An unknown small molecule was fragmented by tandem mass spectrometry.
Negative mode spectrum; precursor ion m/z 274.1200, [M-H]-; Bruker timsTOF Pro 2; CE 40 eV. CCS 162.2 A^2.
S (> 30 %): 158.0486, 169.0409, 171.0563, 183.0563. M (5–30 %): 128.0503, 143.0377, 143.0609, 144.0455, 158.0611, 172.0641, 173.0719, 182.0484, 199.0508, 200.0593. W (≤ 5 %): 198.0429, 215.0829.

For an [M-H]- ion, the uncharged species has mass 274.1200 + 1.0073 = 275.1273 Da.
Formula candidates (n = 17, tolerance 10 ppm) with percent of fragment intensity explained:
C6H19ClFN7O2 0.0 ppm, 61%
C14H17N3O3 +1.0 ppm, 99%
C11H21ClF3NO +3.3 ppm, 5%
C9H18ClN7O +4.1 ppm, 35%
C8H18N7O2P +4.8 ppm, 93%
Looks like C14H17N3O3 is the answer: fragments fit, +1.0 ppm, RDBE 8.
Fragment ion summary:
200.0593 C11H8N2O2-, loss of C3H8NO
183.0563 C11H7N2O-, loss of C3H9NO2
182.0484 C11H6N2O-, loss of C3H10NO2
172.0641 C10H8N2O-, loss of C4H8NO2
171.0563 C10H7N2O-, loss of C4H9NO2
169.0409 C10H5N2O-, loss of C4H11NO2
158.0611 C10H8NO-, loss of C4H8N2O2
158.0486 C9H6N2O-, loss of C5H10NO2
143.0377 C9H5NO-, loss of C5H11N2O2
Hence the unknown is O(C)c1ccc2nccc(NCC(O)C(=O)NC)c2c1, corresponding to C14H17N3O3.
